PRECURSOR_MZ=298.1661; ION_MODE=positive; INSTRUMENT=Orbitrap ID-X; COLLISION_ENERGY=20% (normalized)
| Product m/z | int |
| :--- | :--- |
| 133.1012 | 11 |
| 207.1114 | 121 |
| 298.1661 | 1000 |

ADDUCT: [M+H]+
NEUTRAL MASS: 297.1590
FORMULA: C16H19N5O
FRAGMENTS: 207.1114 C9H13N5O+
SMILES: Cn1ncc(-c2noc(C(C)(C)Cc3ccccc3)n2)c1N
